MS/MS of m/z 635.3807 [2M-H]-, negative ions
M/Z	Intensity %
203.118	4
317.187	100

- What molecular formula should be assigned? C18H26N2O3
- Precursor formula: C36H51N4O6-
- Identify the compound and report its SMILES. c1c(CC(=O)N2CCN(C(C)(C)CC)CC2)cccc1C(=O)O
- Instrument: Bruker timsTOF Pro 2
- Which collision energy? 40 eV
- Collision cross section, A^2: 249.9
